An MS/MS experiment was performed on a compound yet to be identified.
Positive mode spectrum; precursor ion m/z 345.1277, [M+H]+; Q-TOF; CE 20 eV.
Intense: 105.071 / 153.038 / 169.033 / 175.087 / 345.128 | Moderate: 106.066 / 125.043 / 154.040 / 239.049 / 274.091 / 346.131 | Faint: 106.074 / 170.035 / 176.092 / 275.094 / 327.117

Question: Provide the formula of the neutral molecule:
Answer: C18H20N2O3S
Question: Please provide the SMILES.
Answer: Cc1ccc(S(=O)(=O)NC2CCN(c3ccccc3)C2=O)c(C)c1
